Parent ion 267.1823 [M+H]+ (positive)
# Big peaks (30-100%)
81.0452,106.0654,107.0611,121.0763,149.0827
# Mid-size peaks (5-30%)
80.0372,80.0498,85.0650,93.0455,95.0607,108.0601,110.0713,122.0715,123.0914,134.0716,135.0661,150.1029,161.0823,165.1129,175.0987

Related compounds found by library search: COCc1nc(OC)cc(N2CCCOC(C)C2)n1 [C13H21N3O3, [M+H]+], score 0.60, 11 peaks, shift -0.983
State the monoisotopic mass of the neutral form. 266.1743
Give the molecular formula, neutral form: C13H22N4O2
rdbe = 5
Q: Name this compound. 1-[(6-{methyl[(1s,3s)-3-methoxycyclobutyl]amino}pyrimidin-4-yl)amino]propan-2-ol
Can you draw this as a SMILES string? c1c(NCC(C)O)ncnc1N(C)C1CC(OC)C1
MS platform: Bruker timsTOF Pro 2
Energy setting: 60 eV
CCS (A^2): 166.8
